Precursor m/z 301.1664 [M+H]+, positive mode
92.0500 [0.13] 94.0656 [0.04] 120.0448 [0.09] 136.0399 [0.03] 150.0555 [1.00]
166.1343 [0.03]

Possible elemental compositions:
C11H23F3N4S (-1.4 ppm), C16H20N4O2 (+1.7 ppm), C8H25ClN8S (-6.7 ppm); 26 CHNOPSFCl formulas within 10 ppm
Empirical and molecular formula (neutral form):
C16H20N4O2
Assign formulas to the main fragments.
150.0555 C8H8NO2+; 120.0448 C7H6NO+; 94.0656 C6H8N+; 92.0500 C6H6N+
In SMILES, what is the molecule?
COc1nc(C)ccc1C(=O)N1CCCC(c2ncc[nH]2)C1
MS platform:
Bruker timsTOF Pro 2
Collision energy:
40 eV
CCS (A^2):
171.3
